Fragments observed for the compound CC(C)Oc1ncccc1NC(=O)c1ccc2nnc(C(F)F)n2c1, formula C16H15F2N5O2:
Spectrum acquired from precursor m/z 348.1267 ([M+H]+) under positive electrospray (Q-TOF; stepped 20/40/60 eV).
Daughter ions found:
BIG PEAKS [> 30 %]	306.080 348.127 196.032 288.069 170.053
MID-SIZE PEAKS [5–30 %]	169.045 137.035 119.024 150.047 93.045 168.037 91.029 186.048
SMALL PEAKS [≤ 5 %]	81.045 121.040 109.040 286.075 278.085 120.056 158.053
Ion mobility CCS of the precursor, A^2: 183.6
